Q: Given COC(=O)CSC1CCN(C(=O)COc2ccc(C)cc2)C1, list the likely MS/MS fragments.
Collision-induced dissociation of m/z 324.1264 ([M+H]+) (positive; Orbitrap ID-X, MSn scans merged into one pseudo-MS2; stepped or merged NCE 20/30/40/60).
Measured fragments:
mass/charge: 65.0384; 70.0649; 72.0441; 82.0649; 91.0541; 93.0697; 99.0261; 112.0754; 113.0833; 121.0646; 159.0473; 188.0739; 190.1225; 218.1176; 324.1263
Int.: 39; 38; 31; 41; 50; 36; 25; 19; 45; 77; 38; 17; 39; 75; 100
label: C5H5+; C4H8N+; C3H6NO+; C5H8N+; C7H7+; C7H9+; C5H7S+; C6H10NO+; C6H11NO+; C8H9O+; C7H11O2S+; C8H14NO2S+; C12H16NO+; C13H16NO2+; C16H22NO4S+
